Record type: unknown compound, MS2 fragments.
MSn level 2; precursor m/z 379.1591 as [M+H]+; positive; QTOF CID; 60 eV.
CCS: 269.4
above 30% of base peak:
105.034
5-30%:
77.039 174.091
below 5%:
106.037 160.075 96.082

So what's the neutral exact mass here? 378.1514. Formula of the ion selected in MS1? C21H23N4OS+. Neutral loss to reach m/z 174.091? C10H11N3S. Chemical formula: C21H22N4OS. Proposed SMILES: O=C(NC1CCN(Cc2nnc(-c3ccccc3)s2)CC1)c1ccccc1.
